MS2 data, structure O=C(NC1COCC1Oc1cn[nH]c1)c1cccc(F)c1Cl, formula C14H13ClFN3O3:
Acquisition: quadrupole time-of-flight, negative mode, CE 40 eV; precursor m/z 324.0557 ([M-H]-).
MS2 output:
82.0163 [100]
133.0402 [43] (C7H5N2O-)
151.0501 [26] (C7H7N2O2-)
153.9858 [27] (C7H2ClFN-)
192.0686 [28]
194.0504 [32]
196.0379 [40]
210.0805 [84]
Ion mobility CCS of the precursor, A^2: 178.9
